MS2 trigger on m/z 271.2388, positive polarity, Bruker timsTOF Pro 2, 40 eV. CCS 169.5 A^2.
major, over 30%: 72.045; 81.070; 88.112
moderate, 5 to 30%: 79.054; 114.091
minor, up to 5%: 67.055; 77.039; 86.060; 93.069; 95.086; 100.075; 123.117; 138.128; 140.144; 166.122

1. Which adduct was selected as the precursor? [M+H]+
2. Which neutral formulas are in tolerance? C15H30N2O2 (+2.9 ppm)
3. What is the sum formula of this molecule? C15H30N2O2
4. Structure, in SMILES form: CCN(C(=O)NCCCC1CCCCC1O)C(C)C
